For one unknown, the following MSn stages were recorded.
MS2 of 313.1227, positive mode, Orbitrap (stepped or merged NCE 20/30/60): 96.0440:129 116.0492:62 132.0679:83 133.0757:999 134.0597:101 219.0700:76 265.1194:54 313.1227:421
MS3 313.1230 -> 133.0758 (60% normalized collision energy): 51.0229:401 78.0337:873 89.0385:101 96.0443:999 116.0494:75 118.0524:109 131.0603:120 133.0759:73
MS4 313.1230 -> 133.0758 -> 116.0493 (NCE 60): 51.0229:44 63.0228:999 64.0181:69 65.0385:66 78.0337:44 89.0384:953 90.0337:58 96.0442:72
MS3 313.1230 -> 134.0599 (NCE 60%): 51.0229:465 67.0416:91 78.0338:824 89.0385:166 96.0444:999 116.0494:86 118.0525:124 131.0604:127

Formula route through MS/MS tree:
C15H17N6S+ -(C7H8N4S)-> C8H9N2+ -(H3N)-> C8H6N+
1. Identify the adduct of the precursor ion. [M+H]+
2. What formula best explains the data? C15H16N6S
3. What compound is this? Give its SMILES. CSc1ncc(C#N)c(N(C)C2CN(c3ccccn3)C2)n1
